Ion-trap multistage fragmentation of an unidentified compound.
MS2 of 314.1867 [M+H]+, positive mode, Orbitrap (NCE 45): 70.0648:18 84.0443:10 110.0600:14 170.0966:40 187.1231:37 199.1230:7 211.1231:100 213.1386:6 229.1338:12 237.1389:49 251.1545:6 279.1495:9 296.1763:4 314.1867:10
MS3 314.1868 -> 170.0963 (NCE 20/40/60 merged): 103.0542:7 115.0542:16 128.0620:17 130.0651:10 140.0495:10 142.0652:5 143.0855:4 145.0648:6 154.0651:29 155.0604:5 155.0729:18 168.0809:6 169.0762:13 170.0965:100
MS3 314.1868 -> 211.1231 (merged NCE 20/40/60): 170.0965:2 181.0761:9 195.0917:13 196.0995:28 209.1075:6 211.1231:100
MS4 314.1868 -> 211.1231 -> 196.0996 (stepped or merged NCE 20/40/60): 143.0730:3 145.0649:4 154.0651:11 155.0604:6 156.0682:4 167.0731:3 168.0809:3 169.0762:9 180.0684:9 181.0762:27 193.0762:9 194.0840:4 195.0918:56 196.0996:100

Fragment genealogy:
C18H24N3O2+ -(C6H12N2O2)-> C12H12N+
C18H24N3O2+ -(C4H9NO2)-> C14H15N2+ -(CH3)-> C13H12N2+
Determine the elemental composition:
C18H23N3O2
Compound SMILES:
Cc1cc(C)c2ccnc(N3CC(O)C(CC(N)=O)C3)c2c1C
